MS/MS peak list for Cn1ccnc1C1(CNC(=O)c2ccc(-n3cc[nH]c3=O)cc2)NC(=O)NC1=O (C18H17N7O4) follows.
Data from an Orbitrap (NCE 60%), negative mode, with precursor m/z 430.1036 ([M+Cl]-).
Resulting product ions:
**Major (30-100%)** 41.9980 [CNO-],179.0566 [C7H7N4O2-]
**Moderate (5-30%)** 164.0344
